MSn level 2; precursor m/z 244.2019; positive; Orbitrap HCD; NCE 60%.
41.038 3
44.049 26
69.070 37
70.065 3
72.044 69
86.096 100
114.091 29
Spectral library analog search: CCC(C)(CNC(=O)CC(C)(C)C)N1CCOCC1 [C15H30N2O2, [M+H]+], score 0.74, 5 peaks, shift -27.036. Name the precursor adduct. [M+H]+. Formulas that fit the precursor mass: C12H25N3O2 (-0.2 ppm). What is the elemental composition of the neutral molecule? C12H25N3O2. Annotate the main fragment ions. 114.091 C6H12NO+; 86.096 C5H12N+; 72.044 C3H6NO+; 70.065 C4H8N+; 69.070 C5H9+; 44.049 C2H6N+; 41.038 C3H5+. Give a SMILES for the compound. CCC(C)C(N)C(=O)NCCN1CCOCC1.
